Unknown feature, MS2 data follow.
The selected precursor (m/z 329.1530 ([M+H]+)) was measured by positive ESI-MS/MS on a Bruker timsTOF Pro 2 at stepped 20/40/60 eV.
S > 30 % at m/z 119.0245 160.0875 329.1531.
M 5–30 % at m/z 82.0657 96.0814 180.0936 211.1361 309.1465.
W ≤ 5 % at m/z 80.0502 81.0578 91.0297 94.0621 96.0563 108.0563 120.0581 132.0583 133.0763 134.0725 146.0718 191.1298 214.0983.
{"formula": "C16H17FN6O", "smiles": "CN(CC1CC(F)CN1c1ccncn1)C(=O)c1c[nH]c(C#N)c1"}
